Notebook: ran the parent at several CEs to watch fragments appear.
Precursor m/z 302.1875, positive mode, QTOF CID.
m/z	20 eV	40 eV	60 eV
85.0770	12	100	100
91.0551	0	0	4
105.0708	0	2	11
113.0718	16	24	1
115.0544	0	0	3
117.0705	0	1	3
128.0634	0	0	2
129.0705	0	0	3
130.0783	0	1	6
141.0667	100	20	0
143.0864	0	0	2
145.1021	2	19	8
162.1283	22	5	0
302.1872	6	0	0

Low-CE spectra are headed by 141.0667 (C6H9N2O2+); high-CE spectra are headed by 85.0770 (C4H9N2+).
{"adduct": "[M+H]+", "fragments": "162.1283 C11H16N+; 145.1021 C11H13+; 141.0667 C6H9N2O2+; 113.0718 C5H9N2O+; 105.0708 C8H9+; 85.0770 C4H9N2+", "formula": "C17H23N3O2", "smiles": "O=C(CN1CCNCC1=O)N1CCCC1c1ccccc1C"}
